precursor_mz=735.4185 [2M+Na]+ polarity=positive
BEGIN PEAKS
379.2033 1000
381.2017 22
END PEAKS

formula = C18H32N2O3S
instrument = Bruker timsTOF Pro 2
collision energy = 40 eV
ccs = 277.9
